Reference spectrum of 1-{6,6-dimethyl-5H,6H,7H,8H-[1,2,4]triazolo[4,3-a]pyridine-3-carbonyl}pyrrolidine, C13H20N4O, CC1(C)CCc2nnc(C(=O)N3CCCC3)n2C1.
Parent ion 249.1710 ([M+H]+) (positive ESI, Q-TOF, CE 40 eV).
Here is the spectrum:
[249.171, 451]
[193.108, 28]
[180.102, 87]
[178.098, 999]
[150.103, 81]
[136.087, 171]
[136.050, 26]
[122.035, 36]
[109.077, 36]
[108.056, 52]
[98.060, 254]
[96.056, 46]
[95.061, 26]
[94.066, 36]
[72.081, 33]
Ion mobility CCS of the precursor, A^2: 160.7
